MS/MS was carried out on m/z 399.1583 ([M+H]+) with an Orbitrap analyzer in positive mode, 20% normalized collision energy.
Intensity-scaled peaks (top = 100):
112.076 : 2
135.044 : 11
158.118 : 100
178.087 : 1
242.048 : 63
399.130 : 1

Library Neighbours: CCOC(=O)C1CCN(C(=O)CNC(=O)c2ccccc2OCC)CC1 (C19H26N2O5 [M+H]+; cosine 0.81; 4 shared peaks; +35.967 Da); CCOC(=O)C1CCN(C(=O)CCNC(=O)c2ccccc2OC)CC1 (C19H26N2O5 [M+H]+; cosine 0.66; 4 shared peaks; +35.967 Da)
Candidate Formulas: C18H26N2O6S (-0.3 ppm), C12H24F5N4O3P (+1.0 ppm), C18H23F5O4 (-1.6 ppm), C15H27FN2O7S (-3.2 ppm), C12H27F4N4O2PS (-4.6 ppm); 73 CHNOPSFCl formulas within 5 ppm
Formula: C18H26N2O6S
Groups: ester; amide; methoxy; sulfonamide; benzene ring; piperidine
Smiles: CCOC(=O)C1CCN(S(=O)(=O)CCNC(=O)c2ccc(OC)cc2)CC1
